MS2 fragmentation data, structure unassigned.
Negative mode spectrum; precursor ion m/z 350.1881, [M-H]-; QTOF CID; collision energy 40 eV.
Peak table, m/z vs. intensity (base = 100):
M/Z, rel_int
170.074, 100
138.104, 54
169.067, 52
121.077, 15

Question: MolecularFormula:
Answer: C21H25N3O2
Question: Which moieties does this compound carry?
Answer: amide, methoxy, benzene ring, imidazole
Question: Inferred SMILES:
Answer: COc1ccc2cc(C(C)C(=O)NC(c3ncc[nH]3)C(C)C)ccc2c1
Question: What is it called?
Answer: (2S)-N-[1-(1H-imidazol-2-yl)-2-methylpropyl]-2-(6-methoxynaphthalen-2-yl)propanamide
